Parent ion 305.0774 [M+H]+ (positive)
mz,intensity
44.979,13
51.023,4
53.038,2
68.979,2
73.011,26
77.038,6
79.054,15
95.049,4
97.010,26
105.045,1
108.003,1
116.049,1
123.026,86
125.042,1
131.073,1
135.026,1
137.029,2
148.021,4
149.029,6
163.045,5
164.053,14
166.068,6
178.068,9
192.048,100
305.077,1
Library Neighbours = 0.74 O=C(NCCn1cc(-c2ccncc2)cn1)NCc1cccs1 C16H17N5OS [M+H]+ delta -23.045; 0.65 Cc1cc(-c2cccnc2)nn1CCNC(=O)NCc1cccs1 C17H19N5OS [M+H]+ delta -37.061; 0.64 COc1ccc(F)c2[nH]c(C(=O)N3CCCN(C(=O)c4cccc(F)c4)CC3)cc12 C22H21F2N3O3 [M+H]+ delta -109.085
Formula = C15H16N2OS2
Fragments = 192.048 C10H10NOS+, 164.053 C9H10NS+, 97.010 C5H5S+
Groups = amide; thiophene
Name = 2-ETHYL-4-METHYL-N-[(THIOPHEN-2-YL)METHYL]-4H-THIENO[3,2-B]PYRROLE-5-CARBOXAMIDE
Smiles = CCc1cc2c(cc(C(=O)NCc3cccs3)n2C)s1
Instrument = Orbitrap ID-X, MSn scans merged into one pseudo-MS2
Collision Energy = stepped or merged NCE 15/20/40/60
